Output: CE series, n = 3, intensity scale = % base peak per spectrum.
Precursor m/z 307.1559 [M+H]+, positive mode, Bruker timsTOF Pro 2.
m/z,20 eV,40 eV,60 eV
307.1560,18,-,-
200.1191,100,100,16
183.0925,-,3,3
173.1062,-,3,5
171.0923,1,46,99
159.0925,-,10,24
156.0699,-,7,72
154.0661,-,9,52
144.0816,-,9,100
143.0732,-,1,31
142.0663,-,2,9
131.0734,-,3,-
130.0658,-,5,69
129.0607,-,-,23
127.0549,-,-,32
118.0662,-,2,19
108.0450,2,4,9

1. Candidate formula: C18H18N4O
2. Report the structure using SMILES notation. Cc1cc[nH]c1C(=O)N1CCc2c(cnn2-c2ccccc2)C1
